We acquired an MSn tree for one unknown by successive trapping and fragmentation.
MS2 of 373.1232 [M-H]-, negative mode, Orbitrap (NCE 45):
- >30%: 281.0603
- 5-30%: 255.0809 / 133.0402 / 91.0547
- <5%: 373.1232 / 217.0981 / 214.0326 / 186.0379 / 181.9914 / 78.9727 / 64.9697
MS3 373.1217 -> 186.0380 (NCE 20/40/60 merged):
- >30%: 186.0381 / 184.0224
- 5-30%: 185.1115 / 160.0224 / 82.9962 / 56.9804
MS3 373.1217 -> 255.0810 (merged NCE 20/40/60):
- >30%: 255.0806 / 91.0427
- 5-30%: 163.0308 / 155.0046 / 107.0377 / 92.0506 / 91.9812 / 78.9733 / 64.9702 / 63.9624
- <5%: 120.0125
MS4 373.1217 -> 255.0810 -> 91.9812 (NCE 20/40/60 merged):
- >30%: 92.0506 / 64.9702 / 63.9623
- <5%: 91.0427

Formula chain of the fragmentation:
C19H21N2O4S- -(C8H13NO4)-> C11H8NS-
C19H21N2O4S- -(C8H6O)-> C11H15N2O3S- -(C10H13NO)-> CH2NO2S-
Elemental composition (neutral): C19H22N2O4S. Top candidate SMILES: N(CC1CCCO1)S(=O)(=O)c1ccc(NC(=O)Cc2ccccc2)cc1.
